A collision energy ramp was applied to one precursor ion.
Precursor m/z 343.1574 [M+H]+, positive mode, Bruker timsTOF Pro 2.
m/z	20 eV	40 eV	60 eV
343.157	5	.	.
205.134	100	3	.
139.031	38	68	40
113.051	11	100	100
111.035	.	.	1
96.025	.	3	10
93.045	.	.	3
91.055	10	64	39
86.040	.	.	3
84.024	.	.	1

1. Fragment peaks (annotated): 139.031 C6H4FN2O+, 113.051 C5H6FN2+, 96.025 C5H3FN+, 91.055 C7H7+
2. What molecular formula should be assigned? C18H19FN4O2
3. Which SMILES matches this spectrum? O=C(NCC1CC(=O)N(Cc2ccccc2)C1)Nc1ccncc1F
